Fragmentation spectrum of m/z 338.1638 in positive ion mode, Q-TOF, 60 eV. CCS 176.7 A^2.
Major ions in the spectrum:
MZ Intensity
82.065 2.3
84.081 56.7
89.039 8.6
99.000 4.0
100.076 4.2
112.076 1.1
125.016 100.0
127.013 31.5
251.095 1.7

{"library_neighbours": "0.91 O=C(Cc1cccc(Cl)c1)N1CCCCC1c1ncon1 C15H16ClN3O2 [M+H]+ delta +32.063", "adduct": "[M+H]+", "formula": "C17H24ClN3O2", "groups": "tertiary amine; urea; benzene ring; morpholine; pyrrolidine; aryl chloride", "smiles": "O=C(NCc1cccc(Cl)c1)N1CCCC1CN1CCOCC1"}
